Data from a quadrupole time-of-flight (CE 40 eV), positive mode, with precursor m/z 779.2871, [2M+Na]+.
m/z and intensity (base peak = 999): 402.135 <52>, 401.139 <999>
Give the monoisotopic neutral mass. 378.1492. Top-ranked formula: C21H19FN4O2.
